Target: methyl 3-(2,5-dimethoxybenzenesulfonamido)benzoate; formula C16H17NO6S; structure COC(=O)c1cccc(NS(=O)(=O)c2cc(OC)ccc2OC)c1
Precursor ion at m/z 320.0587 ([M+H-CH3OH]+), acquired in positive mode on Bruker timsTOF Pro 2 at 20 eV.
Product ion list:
- 125.060,"61" [C7H9O2+]
- 153.055,"57"
- 212.108,"6"
- 225.079,"9"
- 240.102,"12"
- 241.073,"36"
- 290.048,"8" [C14H12NO4S+]
- 320.059,"100" [C15H14NO5S+]
